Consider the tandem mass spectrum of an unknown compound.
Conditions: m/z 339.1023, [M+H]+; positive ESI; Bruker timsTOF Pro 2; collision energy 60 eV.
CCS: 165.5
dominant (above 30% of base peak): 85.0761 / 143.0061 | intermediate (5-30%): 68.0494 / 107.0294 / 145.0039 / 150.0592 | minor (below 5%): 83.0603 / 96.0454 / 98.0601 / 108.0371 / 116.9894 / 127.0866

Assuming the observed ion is [M+H]+, M is 339.1023 - 1.0073 = 338.0950 Da.
92 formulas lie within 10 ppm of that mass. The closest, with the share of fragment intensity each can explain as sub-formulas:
C8H16ClFN10S -0.7 ppm, 100%
C15H16ClFN4O2 +1.3 ppm, 100%
C14H16FN4O3P +1.8 ppm, 100%
C13H15FN6O2S -3.3 ppm, 100%
C13H12F2N6O3 +3.3 ppm, 99%
Both C15H16ClFN4O2 and C8H16ClFN10S account for the product ions equally. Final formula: C15H16ClFN4O2 (+1.3 ppm, RDBE 9).
Fragments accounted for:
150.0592 C8H7FN2+, loss of C7H10ClN2O2
143.0061 C7H5ClF+, loss of C8H12N4O2
108.0371 C7H5F+, loss of C8H12ClN4O2
107.0294 C7H4F+, loss of C8H13ClN4O2
85.0761 C4H9N2+, loss of C11H8ClFN2O2
68.0494 C4H6N+, loss of C11H11ClFN3O2
Solution: 1-(3-amino-3-{3-[(3-chloro-2-fluorophenyl)methyl]-1,2,4-oxadiazol-5-yl}pyrrolidin-1-yl)ethan-1-one (C15H16ClFN4O2), SMILES CC(=O)N1CCC(N)(c2nc(Cc3cccc(Cl)c3F)no2)C1.
